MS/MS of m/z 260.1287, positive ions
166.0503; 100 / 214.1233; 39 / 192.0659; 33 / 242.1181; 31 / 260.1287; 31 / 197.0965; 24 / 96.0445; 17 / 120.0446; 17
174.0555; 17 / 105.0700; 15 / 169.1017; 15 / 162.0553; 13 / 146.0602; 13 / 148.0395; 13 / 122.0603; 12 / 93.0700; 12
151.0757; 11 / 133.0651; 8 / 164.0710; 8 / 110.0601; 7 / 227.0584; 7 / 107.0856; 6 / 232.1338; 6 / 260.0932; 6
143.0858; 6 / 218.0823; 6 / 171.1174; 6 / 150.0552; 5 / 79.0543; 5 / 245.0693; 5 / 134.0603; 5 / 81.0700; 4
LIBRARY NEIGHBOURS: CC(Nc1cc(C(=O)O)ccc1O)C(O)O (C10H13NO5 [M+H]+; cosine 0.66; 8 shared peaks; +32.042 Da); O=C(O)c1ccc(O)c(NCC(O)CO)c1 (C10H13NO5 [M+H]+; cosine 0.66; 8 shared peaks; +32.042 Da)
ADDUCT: [M+H-H2O]+
FORMULA: C15H19NO4
FRAGMENTS: 242.1181 C15H16NO2+, 214.1233 C14H16NO+, 197.0965 C14H13O+, 192.0659 C10H10NO3+, 174.0555 C10H8NO2+, 166.0503 C8H8NO3+, 120.0446 C7H6NO+, 96.0445 C5H6NO+
RDBE: 7
CLASS: Lipids and lipid-like molecules > Prenol lipids > Terpene lactones
GROUPS: lactone, amide, ketone
NAME: Pinthunamide
SMILES: CC(=CC(=O)CC12C(=O)OC3(C)CCC1CC32)C(N)=O
INSTRUMENT: Orbitrap ID-X
COLLISION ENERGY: NCE 30%
